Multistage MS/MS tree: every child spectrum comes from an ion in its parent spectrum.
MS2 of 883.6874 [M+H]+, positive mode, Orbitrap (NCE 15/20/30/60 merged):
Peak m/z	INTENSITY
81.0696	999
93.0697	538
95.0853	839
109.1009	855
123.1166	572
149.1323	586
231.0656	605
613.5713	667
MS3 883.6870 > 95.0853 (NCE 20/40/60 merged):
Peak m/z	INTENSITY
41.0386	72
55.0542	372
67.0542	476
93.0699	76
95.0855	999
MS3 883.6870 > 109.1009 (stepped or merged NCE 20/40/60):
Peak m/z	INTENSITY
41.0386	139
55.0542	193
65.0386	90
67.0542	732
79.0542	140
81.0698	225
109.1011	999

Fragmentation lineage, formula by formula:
C51H95O11+ -(C43H82O11)-> C8H13+
Formula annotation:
C51H94O11
What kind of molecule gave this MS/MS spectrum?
Polyterpenoids
Give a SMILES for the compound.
CC(C)=CCCC(C)(O)CCCC(C)(O)CCCC(C)(O)CCCC(C)(O)CCCC(C)(O)CCCC(C)=CCCC(C)=CCCC(C)=CCOC1OC(CO)C(O)C(O)C1O
